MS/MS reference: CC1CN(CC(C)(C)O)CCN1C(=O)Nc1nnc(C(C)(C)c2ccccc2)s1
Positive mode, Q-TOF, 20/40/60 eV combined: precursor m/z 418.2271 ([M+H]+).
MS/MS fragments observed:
strong (>30%): 173.1661 [C9H21N2O+] 246.0704 [C12H12N3OS+]
medium (5-30%): 155.1554 [C9H19N2+] 119.0865 [C9H11+] 418.2282 [C21H32N5O2S+] 127.9923 [C3H2N3OS+] 91.0549 140.1319 [C8H16N2+]
weak (<5%): 112.1131 [C7H14N+] 97.0765 [C5H9N2+]
